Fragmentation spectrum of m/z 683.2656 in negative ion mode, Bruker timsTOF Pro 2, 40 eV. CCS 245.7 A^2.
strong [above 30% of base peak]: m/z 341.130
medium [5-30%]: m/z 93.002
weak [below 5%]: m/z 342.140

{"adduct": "[2M-H]-", "formula": "C14H22N4O4S", "fragments": "93.002 C2H5O2S-", "groups": "lactam; sulfonamide; pyrazole", "name": "N-{[(2S,3R)-1-methyl-2-(1-methyl-1H-pyrazol-4-yl)-6-oxopiperidin-3-yl]methyl}oxetane-3-sulfonamide", "smiles": "CN1C(=O)CCC(CNS(=O)(=O)C2COC2)C1c1cnn(C)c1"}
